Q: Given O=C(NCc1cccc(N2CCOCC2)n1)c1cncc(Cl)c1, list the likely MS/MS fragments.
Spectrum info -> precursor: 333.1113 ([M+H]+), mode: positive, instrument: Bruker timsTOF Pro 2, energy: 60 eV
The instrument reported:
76.0191 : 16
77.0394 : 12
91.0425 : 13
92.0502 : 23
93.0579 : 21
106.0659 : 36
111.9958 : 100
120.0710 : 62
132.0686 : 33
133.0769 : 52
139.9908 : 16
147.0930 : 16
